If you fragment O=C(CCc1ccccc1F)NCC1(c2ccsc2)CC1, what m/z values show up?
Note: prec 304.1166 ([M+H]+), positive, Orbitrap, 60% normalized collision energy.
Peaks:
56.0492:22 58.9947:15 70.0648:32 97.0104:77 99.0260:19 103.0539:74 109.0104:29 109.0446:38 123.0602:100 125.0290:10 137.0418:41 154.0684:44
